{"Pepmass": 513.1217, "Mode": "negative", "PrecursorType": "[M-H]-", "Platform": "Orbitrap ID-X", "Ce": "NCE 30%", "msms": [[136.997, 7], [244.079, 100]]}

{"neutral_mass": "514.1286", "formula": "C25H21F3N4O3S", "precursor_ion": "C25H20F3N4O3S-", "fragments": "136.997 C3F3N2O-", "class": "Organoheterocyclic compounds > Azoles > Oxadiazoles", "smiles": "O=C(NCC1(c2nc(-c3ccccc3)cs2)CCOCC1)c1cccc(-c2noc(C(F)(F)F)n2)c1"}
